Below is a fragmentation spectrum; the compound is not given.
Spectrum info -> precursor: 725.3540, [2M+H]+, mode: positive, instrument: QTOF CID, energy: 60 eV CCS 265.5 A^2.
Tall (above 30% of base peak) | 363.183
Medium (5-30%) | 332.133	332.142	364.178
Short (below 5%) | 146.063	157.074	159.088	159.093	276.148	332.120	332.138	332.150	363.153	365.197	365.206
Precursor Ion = C42H45N8O4+
Fragments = 363.183 C21H23N4O2+; 332.138 C20H18N3O2+
Formula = C21H22N4O2
Smiles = CNC(=O)c1cccc(NC(=O)Cn2c(C3CC3)nc3ccccc32)c1C
